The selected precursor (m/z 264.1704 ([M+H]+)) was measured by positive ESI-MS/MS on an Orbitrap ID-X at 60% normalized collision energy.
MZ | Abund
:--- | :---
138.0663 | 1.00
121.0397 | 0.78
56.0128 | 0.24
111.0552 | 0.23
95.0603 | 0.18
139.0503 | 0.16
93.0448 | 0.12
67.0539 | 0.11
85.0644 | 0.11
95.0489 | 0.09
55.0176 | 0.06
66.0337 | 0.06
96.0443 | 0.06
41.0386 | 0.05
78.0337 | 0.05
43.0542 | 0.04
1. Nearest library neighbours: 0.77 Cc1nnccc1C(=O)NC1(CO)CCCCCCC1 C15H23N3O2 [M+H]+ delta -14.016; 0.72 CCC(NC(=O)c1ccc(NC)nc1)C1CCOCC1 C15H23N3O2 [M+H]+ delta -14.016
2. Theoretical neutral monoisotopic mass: 263.1634
3. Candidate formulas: C14H21N3O2 (-1.0 ppm), C9H22ClN7 (+2.3 ppm), C7H21N9S (-3.6 ppm), C7H18FN9O (+4.9 ppm)
4. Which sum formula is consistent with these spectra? C14H21N3O2
5. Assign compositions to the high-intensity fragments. 138.0663 C6H8N3O+, 121.0397 C6H5N2O+, 95.0603 C5H7N2+, 95.0489 C6H7O+, 93.0448 C5H5N2+, 85.0644 C5H9O+, 67.0539 C5H7+, 55.0176 C3H3O+
6. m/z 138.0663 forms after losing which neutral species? C8H14O
7. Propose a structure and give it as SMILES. CC(C)Nc1ccc(C(=O)NC2(C)CCOC2)cn1
